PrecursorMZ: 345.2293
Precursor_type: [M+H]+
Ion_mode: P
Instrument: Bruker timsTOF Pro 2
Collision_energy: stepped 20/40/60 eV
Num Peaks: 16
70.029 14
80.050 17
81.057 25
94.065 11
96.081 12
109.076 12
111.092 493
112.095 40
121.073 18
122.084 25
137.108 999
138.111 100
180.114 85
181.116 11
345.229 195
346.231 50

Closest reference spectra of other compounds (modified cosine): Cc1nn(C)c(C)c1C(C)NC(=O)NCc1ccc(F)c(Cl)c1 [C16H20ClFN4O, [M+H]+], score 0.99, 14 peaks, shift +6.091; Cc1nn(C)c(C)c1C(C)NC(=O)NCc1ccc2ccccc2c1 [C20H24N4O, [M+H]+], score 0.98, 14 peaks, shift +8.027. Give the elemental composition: C19H28N4O2. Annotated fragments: 180.114 C9H14N3O+, 137.108 C8H13N2+, 111.092 C6H11N2+. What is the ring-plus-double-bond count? 8. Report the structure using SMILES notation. Cc1cccc(OCC(C)NC(=O)NC(C)c2c(C)nn(C)c2C)c1. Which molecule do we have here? 1-[1-(3-methylphenoxy)propan-2-yl]-3-[1-(1,3,5-trimethyl-1H-pyrazol-4-yl)ethyl]urea.
